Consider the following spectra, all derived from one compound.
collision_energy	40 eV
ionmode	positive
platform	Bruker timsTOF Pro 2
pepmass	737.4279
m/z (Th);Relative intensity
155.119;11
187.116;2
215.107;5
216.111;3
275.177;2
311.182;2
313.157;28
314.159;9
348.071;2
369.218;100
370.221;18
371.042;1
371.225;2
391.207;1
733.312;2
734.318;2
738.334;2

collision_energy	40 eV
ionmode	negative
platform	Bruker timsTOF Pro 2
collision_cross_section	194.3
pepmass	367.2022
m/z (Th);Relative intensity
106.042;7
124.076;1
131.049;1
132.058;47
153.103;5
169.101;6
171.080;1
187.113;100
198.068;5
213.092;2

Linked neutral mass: 368.2103 from 737.4279 as [2M+H]+; 368.2095 from 367.2022 as [M-H]-
Give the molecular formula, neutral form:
C22H28N2O3
Peak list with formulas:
from the [2M+H]+ precursor, 369.218 C22H29N2O3+, 215.107 C14H15O2+, 155.119 C8H15N2O+
Structure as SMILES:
Cc1noc(C)c1C(C)CNC(=O)C1CC12CC(C)(C)Oc1ccccc12
